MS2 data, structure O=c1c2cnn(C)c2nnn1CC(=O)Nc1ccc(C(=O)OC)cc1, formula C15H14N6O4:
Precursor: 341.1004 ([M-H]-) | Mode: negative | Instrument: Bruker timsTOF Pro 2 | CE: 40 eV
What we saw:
**ABUNDANT (30-100%)** 82.0297 93.0103 107.0135 107.0258 108.0333 [C3H2N5-] 109.0410 121.0287 [C7H5O2-] 136.0521
CCS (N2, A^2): 185.7
